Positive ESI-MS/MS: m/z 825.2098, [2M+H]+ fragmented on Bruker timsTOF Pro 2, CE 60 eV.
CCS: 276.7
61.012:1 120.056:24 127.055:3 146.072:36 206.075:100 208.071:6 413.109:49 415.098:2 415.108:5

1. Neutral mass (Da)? 412.1028
2. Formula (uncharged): C20H20N4O2S2
3. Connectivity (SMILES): CSCCC(NS(=O)(=O)c1cccc2ccccc12)c1nnc2ccccn12
